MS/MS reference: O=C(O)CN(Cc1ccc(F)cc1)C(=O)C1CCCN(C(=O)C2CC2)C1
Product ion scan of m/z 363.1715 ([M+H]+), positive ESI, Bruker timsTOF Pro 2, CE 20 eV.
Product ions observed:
MODERATE (5–30 %) | 109.045 [C7H6F+] 112.076 [C6H10NO+] 152.108 185.093 295.146 [C15H20FN2O3+] 345.162 [C19H22FN2O3+]
INTENSE (> 30 %) | 180.102 [C10H14NO2+] 363.172 [C19H24FN2O4+]
Ion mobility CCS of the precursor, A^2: 184.8
